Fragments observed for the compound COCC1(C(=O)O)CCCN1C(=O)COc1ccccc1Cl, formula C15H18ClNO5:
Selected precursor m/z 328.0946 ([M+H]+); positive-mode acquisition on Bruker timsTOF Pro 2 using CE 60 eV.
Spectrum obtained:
**dominant [>30%]** 124.077 111.000 96.082 77.039
**intermediate [5-30%]** 82.065 114.092 113.016 112.076 75.023 141.011
Ion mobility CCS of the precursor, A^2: 168.5
